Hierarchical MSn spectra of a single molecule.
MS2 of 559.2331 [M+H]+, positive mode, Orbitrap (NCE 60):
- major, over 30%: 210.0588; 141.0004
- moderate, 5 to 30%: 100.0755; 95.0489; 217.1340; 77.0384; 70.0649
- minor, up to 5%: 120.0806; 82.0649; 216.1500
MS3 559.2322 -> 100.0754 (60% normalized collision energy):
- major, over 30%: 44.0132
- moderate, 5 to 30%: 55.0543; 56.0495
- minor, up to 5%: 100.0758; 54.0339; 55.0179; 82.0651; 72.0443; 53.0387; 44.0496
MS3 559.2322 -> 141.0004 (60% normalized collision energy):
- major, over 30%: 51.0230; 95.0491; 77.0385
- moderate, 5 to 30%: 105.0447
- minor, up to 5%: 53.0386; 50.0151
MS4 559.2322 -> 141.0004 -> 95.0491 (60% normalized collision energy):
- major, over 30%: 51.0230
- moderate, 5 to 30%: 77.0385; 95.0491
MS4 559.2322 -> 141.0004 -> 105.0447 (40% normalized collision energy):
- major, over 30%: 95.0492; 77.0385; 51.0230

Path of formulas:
C26H35N6O6S+ -(C21H25N5O5S)-> C5H10NO+
C26H35N6O6S+ -(C20H30N6O4)-> C6H5O2S+
{"formula": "C26H34N6O6S", "smiles": "NC(N)=NCCCCC(=O)Nc1ccc(CC(NC(=O)C2CCCN2S(=O)(=O)c2ccccc2)C(=O)O)cc1"}
